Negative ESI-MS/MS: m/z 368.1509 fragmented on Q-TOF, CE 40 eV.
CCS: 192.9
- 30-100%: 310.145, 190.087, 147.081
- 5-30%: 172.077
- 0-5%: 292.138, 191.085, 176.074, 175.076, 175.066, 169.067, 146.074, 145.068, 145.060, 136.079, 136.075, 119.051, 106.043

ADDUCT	[M-H]-
PRECURSOR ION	C21H22NO5-
FRAGMENTS	310.145 C19H20NO3-; 190.087 C11H12NO2-; 176.074 C10H10NO2-; 172.077 C11H10NO-; 147.081 C10H11O-; 146.074 C10H10O-
FORMULA	C21H23NO5
RDBE	11
SMILES	Cc1cc2c(cc1C)OC(C(=O)NCCc1ccc(OCC(=O)O)cc1)C2
